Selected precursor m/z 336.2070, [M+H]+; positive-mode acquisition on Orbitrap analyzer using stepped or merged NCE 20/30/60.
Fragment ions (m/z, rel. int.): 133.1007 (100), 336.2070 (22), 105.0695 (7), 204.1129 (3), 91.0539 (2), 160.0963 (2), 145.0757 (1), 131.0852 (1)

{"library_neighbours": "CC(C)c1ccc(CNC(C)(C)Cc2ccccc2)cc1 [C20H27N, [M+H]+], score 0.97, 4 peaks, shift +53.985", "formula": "C21H25N3O", "smiles": "CC(=O)NCCc1nc2ccccc2n1Cc1c(C)cc(C)cc1C"}
